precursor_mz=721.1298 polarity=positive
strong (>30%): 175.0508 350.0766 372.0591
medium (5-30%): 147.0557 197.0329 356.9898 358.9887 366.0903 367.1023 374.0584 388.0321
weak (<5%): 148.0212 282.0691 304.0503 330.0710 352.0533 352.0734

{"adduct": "[2M+Na]+", "neutral_mass": "349.0697", "formula": "C16H13F2N3O2S", "fragments": "147.0557 C8H7N2O+", "smiles": "Cc1ccn(CC(=O)Nc2ccccc2SC(F)F)c(=O)c1C#N", "instrument": "Bruker timsTOF Pro 2", "collision_energy": "stepped 20/40/60 eV", "ccs": "244.3"}
